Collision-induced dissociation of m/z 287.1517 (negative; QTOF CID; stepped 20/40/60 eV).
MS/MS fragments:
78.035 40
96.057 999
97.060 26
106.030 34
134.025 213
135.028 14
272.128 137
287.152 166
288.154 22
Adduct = [M-H]-
Precursor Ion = C15H19N4O2-
Fragments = 272.128 C14H16N4O2-, 134.025 C7H4NO2-, 106.030 C6H4NO-, 96.057 C4H6N3-, 78.035 C5H4N-
Neutral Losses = CH3 (a methyl radical) to 272.128
Formula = C15H20N4O2
Smiles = COc1ccc(NC(=O)C(C)Cn2nc(C)nc2C)cc1
